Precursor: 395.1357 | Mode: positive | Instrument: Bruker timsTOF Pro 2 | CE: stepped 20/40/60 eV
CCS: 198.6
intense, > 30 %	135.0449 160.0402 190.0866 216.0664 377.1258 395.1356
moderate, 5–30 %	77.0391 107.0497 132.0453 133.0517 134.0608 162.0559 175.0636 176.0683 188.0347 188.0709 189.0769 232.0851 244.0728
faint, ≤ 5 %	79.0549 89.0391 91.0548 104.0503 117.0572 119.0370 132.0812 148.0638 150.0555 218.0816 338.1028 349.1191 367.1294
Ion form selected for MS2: [M+H]+. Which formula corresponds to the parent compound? C20H18N4O5. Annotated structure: Cc1c(C(=O)NCc2cccc(C(=O)O)c2)nnn1-c1ccc2c(c1)OCCO2. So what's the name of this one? 3-({[1-(2,3-dihydro-1,4-benzodioxin-6-yl)-5-methyl-1H-1,2,3-triazol-4-yl]formamido}methyl)benzoic acid.
